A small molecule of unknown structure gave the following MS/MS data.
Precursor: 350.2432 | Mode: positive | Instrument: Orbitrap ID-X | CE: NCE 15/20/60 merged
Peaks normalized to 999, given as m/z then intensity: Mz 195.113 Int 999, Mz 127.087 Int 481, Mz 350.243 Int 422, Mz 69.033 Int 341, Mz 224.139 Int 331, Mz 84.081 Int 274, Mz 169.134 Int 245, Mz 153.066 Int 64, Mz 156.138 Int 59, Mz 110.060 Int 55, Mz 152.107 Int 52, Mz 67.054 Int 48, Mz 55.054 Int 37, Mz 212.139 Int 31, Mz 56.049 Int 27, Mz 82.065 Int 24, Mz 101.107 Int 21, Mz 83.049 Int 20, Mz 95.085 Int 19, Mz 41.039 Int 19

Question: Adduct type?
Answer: [M+H]+
Question: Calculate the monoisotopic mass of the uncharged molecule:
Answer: 349.2365
Question: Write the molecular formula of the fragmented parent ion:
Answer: C19H32N3O3+
Question: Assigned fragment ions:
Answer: 224.139 C11H18N3O2+, 195.113 C10H15N2O2+, 169.134 C9H17N2O+, 156.138 C9H18NO+, 153.066 C7H9N2O2+, 127.087 C6H11N2O+, 84.081 C5H10N+, 69.033 C4H5O+
Question: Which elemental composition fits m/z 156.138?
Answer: C9H18NO+
Question: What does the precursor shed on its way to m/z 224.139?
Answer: C8H14O
Question: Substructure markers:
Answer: 84.081 = tetrahydropyridinium (piperidine type)
Question: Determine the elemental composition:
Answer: C19H31N3O3
Question: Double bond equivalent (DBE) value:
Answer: 6
Question: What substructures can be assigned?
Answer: amide, urea, piperidine
Question: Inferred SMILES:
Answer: CC(C)(CNC(=O)NC1CCN(C(=O)C2CC2)CC1)C1=CCOCC1
